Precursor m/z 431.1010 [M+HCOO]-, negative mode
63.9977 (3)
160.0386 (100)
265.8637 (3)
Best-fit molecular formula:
C16H17F3N4O2S
Proposed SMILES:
Cc1nc(C(F)(F)F)ccc1C(=O)N1CCS(=O)CC1c1cnn(C)c1
What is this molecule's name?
3-(1-methyl-1H-pyrazol-4-yl)-4-[2-methyl-6-(trifluoromethyl)pyridine-3-carbonyl]-1lambda4-thiomorpholin-1-one
MS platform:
Bruker timsTOF Pro 2
Collision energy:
60 eV
CCS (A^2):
192.9
